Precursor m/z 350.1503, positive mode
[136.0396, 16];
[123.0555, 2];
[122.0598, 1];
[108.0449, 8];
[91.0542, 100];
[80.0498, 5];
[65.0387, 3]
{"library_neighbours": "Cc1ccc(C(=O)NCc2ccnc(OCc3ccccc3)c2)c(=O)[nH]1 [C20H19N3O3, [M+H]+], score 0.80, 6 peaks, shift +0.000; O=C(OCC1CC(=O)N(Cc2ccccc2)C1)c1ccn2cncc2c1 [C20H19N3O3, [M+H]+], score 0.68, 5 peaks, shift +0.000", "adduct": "[M+H]+", "candidate_formulas": "C13H24F4NO3P (+0.1 ppm), C20H19N3O3 (+1.1 ppm), C11H26Cl2FN5O2 (-5.0 ppm), C10H20ClF4N7 (+7.3 ppm); 65 CHNOPSFCl formulas within 10 ppm", "formula": "C20H19N3O3", "fragments": "136.0396 C7H6NO2+, 108.0449 C6H6NO+, 91.0542 C7H7+, 80.0498 C5H6N+", "groups": "amide; benzene ring; pyridine", "smiles": "Cc1ccc(C(=O)NCc2cccnc2OCc2ccccc2)c(=O)[nH]1", "name": "N-{[2-(benzyloxy)pyridin-3-yl]methyl}-6-methyl-2-oxo-1,2-dihydropyridine-3-carboxamide", "instrument": "Bruker timsTOF Pro 2", "collision_energy": "60 eV", "ccs": "186.7"}
